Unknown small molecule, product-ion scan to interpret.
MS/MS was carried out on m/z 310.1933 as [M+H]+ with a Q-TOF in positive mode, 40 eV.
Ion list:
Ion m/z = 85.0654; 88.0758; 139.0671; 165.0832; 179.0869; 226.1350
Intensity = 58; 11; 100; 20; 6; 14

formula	C16H24FN3O2
smiles	Fc1ccc(N2CCN(CCOC3CCCCO3)CC2)nc1
name	1-(5-fluoropyridin-2-yl)-4-[2-(oxan-2-yloxy)ethyl]piperazine
